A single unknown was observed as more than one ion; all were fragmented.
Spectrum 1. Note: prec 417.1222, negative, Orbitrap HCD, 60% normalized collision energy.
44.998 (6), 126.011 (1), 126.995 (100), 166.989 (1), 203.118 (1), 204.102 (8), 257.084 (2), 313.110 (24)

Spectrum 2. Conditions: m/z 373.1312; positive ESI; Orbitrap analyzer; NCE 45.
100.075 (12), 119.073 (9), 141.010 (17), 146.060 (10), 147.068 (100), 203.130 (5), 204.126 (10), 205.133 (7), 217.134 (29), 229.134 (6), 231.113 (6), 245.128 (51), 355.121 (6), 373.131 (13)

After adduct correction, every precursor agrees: 372.1240 from 417.1222 as [M+HCOO]-, 372.1239 from 373.1312 as [M+H]+.
Empirical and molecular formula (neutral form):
C20H21ClN2O3
Major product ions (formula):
from the [M+H]+ precursor, 245.128 C14H17N2O2+; 217.134 C13H17N2O+; 146.060 C9H8NO+; 141.010 C7H6ClO+; 100.075 C5H10NO+
Output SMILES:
Cc1ccc(NC(=O)COc2ccc(Cl)cc2)cc1N1CCCCC1=O
